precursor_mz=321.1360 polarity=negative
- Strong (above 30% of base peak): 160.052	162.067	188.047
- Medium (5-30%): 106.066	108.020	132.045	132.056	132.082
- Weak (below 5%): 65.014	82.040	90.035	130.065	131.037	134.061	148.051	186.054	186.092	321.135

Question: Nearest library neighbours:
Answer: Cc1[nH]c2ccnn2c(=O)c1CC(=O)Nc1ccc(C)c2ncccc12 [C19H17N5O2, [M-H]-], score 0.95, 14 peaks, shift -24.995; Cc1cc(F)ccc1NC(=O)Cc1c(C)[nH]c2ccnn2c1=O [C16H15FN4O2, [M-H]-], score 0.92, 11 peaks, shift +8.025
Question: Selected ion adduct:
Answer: [M-H]-
Question: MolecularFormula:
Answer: C18H18N4O2
Question: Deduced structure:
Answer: Cc1[nH]c2ccnn2c(=O)c1CC(=O)Nc1ccc2c(c1)CCC2
Question: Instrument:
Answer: Bruker timsTOF Pro 2
Question: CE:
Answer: 40 eV
Question: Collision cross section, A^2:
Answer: 183.1
